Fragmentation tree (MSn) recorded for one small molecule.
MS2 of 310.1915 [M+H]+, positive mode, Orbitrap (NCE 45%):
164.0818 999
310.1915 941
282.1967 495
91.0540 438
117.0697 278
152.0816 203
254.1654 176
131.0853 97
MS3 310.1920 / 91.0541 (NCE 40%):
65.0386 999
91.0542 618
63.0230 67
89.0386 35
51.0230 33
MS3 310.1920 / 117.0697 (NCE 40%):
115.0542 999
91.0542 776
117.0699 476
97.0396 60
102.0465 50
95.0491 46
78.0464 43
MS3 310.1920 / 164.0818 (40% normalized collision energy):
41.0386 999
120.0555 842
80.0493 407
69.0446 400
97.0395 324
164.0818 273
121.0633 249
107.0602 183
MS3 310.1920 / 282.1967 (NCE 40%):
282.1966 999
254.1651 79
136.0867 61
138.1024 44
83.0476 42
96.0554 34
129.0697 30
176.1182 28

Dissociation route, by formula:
C19H24N3O+, minus C12H17N3O gives C7H7+
C19H24N3O+, minus C10H15N3O gives C9H9+
C19H24N3O+, minus C11H14 gives C8H10N3O+
C19H24N3O+, minus CO gives C18H24N3+
Molecular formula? C19H23N3O. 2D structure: O=c1c(N2CCC(Cc3ccccc3)CC2)nccn1C1CC1.
